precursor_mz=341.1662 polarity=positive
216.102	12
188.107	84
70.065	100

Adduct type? [M+H]+. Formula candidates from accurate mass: C20H21FN2O2 (+0.6 ppm), C10H19F3N8O2 (+1.8 ppm), C17H25ClF4 (+2.4 ppm), C15H22ClFN6 (+3.2 ppm); 23 CHNOPSFCl formulas within 5 ppm. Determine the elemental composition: C20H21FN2O2. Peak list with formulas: 216.102 C13H14NO2+, 188.107 C12H14NO+, 70.065 C4H8N+. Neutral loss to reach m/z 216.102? C7H8FN. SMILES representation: Cc1ccc(F)cc1NC(=O)C1CCCN1C(=O)Cc1ccccc1. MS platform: Orbitrap ID-X. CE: NCE 20.
